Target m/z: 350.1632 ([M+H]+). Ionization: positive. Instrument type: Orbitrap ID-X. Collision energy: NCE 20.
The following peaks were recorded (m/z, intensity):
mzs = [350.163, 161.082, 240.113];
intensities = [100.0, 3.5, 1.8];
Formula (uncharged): C16H23N5O2S
Structural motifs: sulfonamide, piperazine
Structure, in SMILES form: CCCCS(=O)(=O)N1CCN(c2ccc(-n3cccc3)nn2)CC1
